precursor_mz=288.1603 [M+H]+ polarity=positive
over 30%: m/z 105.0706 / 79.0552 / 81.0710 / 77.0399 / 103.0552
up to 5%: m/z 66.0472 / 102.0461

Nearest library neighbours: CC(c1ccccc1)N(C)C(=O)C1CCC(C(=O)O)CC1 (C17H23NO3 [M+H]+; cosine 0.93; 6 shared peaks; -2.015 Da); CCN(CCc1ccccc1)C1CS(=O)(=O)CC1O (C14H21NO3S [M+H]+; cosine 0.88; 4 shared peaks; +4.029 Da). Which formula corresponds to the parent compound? C17H21NO3. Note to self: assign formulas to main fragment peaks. 105.0706 C8H9+, 81.0710 C6H9+, 79.0552 C6H7+. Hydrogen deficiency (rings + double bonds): 8. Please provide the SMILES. O=C(O)CN(CCc1ccccc1)C(=O)C1CC=CCC1. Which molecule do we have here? 2-[1-(cyclohex-3-en-1-yl)-N-(2-phenylethyl)formamido]acetic acid. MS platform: Bruker timsTOF Pro 2. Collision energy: 60 eV. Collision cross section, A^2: 163.0.
